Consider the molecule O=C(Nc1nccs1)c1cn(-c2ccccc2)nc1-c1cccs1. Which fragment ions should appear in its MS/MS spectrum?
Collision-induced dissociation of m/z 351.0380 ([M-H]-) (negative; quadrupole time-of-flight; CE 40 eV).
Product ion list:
s > 30 %	225.0494 [C13H9N2S-], 293.0505
m 5–30 %	99.0023 [C3H3N2S-], 149.0179 [C7H5N2S-], 223.0339 [C13H7N2S-], 250.0452 [C14H8N3S-], 308.0330
w ≤ 5 %	97.9946 [C3H2N2S-], 116.0503, 124.9818 [C4HN2OS-], 141.0457 [C9H5N2-], 351.0368 [C17H11N4OS2-]
